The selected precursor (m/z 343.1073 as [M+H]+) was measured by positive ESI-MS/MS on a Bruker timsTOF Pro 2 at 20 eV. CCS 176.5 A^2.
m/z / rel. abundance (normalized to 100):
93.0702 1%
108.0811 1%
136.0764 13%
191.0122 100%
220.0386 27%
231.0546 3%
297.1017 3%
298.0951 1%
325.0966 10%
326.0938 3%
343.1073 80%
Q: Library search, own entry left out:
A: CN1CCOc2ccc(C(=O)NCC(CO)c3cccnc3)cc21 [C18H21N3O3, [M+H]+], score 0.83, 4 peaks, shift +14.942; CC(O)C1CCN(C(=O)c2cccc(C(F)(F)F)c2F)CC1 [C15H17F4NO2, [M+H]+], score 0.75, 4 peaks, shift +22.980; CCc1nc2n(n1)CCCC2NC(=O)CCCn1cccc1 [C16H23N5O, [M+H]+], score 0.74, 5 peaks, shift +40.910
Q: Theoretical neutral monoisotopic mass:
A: 342.0991
Q: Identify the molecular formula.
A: C16H14F4N2O2
Q: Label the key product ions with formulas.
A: 325.0966 C16H13F4N2O+; 220.0386 C9H6F4NO+
Q: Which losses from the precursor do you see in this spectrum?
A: H2O (water) to 325.0966
Q: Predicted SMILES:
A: C(NC(=O)c1cc(C(F)(F)F)ccc1F)c1noc2c1CCCC2
Q: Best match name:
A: 2-fluoro-N-[(4,5,6,7-tetrahydro-1,2-benzoxazol-3-yl)methyl]-5-(trifluoromethyl)benzamide
